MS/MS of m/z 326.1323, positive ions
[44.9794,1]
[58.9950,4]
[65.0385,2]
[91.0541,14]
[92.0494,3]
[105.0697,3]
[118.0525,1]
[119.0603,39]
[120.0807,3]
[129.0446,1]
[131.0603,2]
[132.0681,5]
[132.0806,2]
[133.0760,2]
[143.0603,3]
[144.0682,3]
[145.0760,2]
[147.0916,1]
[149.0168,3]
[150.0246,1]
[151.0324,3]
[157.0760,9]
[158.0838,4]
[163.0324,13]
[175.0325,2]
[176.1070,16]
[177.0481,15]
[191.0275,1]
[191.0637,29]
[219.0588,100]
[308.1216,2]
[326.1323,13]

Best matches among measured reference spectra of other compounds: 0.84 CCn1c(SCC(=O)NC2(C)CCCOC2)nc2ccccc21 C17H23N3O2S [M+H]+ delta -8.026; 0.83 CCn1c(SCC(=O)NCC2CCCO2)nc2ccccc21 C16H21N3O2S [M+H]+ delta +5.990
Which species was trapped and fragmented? [M+H]+
What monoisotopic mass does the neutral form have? 325.1249
Chemical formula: C18H19N3OS
Structure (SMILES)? CCn1c(SCC(=O)Nc2ccc(C)cc2)nc2ccccc21
Which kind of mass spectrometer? Orbitrap ID-X, MSn scans merged into one pseudo-MS2
Energy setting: NCE 20/30/40/60 merged
